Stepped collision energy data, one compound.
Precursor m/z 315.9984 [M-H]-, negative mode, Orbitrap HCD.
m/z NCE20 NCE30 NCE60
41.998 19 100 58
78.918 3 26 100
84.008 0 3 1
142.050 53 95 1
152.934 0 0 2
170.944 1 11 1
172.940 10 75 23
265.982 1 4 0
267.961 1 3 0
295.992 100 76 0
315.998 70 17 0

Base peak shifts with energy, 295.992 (C12H11BrNO3-) first, then 78.918 (Br-) at the top of the ramp.
Fragments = 295.992 C12H11BrNO3-; 172.940 C6H3BrF-; 142.050 C6H8NO3-; 78.918 Br-; 41.998 CNO-
Formula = C12H13BrFNO3
Smiles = O=C(NC1(CO)CCOC1)c1ccc(Br)cc1F
